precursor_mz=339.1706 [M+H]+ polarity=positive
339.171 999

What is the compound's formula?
C20H22N2O3
Anyone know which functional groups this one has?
lactam, methoxy, benzene ring, piperidine
SMILES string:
COc1ccc2c(c1)N1C(=O)CC34C=CC[N+]5([O-])CCC2C(CC3)C145
Instrument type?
Orbitrap ID-X
CE:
NCE 20%
